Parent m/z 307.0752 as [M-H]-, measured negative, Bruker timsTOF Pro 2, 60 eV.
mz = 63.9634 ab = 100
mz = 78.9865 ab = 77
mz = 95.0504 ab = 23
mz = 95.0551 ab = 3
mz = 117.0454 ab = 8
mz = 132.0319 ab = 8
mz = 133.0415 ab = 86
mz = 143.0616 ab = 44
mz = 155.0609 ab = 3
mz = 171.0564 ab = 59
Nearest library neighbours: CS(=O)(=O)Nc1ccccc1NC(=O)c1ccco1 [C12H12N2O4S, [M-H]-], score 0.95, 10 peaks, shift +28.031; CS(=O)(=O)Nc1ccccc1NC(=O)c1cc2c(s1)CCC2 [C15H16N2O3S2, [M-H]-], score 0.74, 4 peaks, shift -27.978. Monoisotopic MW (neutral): 308.0831. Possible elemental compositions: C14H16N2O4S (-2.0 ppm), C20H11F3 (+3.9 ppm), C17H15F3S (-7.1 ppm); 63 CHNOPSFCl formulas within 10 ppm. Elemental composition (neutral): C14H16N2O4S. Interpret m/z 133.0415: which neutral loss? C7H10O3S. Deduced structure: CCc1ccc(C(=O)Nc2ccccc2NS(C)(=O)=O)o1.
